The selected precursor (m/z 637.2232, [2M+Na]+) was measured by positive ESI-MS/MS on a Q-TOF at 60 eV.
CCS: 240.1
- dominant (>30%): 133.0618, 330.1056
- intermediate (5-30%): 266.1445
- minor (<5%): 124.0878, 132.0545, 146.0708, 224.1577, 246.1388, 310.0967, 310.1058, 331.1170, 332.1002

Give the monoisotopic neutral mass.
307.1166
Chemical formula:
C12H19F2N3O2S
Can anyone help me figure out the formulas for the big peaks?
330.1056 C12H19F2N3NaO2S+
Identified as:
1-(2,2-difluorocyclohexyl)-N-methyl-N-(1-methyl-1H-pyrazol-3-yl)methanesulfonamide
SMILES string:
CN(c1ccn(C)n1)S(=O)(=O)CC1CCCCC1(F)F
